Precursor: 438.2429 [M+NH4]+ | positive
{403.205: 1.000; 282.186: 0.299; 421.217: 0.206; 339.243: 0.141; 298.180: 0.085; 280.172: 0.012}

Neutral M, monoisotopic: 420.2083. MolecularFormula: C22H32N2O4S. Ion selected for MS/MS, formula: C22H36N3O4S+. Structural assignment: C(=O)(NCc1ccc(CS(=O)(=O)NC(C)C)cc1)C12CC3CC(CC(O)(C3)C1)C2. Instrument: Bruker timsTOF Pro 2. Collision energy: 20 eV. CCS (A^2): 209.2.
